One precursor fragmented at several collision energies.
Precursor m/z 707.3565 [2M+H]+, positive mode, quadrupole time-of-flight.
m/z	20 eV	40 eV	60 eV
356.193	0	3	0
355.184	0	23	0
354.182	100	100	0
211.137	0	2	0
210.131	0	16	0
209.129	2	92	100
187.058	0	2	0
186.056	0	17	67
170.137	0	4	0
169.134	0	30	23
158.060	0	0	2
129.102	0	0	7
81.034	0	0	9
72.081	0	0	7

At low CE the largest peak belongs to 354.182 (C20H24N3O3+); by high CE, 209.129 (C11H17N2O2+) is largest.
FRAGMENTS	354.182 C20H24N3O3+; 209.129 C11H17N2O2+; 186.056 C11H8NO2+; 169.134 C9H17N2O+
FORMULA	C20H23N3O3
SMILES	CN(C)CCN(Cc1ccco1)C(=O)Cn1ccc(=O)c2ccccc21
